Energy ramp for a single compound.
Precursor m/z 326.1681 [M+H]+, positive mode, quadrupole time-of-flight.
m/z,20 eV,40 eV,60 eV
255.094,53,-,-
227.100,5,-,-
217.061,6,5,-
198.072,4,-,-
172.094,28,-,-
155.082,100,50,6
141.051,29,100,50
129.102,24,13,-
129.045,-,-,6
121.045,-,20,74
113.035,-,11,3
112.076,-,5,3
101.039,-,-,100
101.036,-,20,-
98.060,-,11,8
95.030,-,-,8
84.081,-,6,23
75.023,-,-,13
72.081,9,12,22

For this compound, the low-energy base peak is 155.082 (C7H11N2O2+) and the high-energy base peak is 101.039 (C8H5+).
fragments	255.094 C12H13F2N2O2+; 172.094 C9H12F2N+; 155.082 C7H11N2O2+; 141.051 C8H7F2+; 129.102 C6H13N2O+; 113.035 C4H5N2O2+; 101.039 C8H5+; 101.036 C3H5N2O2+
formula	C16H21F2N3O2
smiles	CC(c1cc(F)ccc1F)N(C)C(=O)NCC(=O)N1CCCC1
name	1-[1-(2,5-difluorophenyl)ethyl]-1-methyl-3-[2-oxo-2-(pyrrolidin-1-yl)ethyl]urea
